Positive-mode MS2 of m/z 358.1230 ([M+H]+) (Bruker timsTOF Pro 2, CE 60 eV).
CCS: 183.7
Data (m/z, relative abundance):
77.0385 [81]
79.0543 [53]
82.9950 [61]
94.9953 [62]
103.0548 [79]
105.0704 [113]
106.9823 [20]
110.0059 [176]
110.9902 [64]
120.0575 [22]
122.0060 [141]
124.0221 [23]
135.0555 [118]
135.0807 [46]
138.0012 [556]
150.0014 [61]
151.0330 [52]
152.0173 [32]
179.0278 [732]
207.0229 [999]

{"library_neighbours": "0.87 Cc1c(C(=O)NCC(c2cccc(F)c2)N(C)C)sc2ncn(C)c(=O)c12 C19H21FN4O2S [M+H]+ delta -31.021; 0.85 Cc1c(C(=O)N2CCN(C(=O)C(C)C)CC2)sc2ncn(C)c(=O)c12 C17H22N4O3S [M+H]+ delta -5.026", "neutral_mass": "357.1147", "formula": "C18H19N3O3S", "diagnostic_ions": "77.0385 = phenyl", "groups": "amide, methoxy, benzene ring, thiophene, pyrimidine", "smiles": "COc1ccccc1CCNC(=O)c1sc2ncn(C)c(=O)c2c1C", "name": "N-[2-(2-methoxyphenyl)ethyl]-3,5-dimethyl-4-oxo-3H,4H-thieno[2,3-d]pyrimidine-6-carboxamide"}
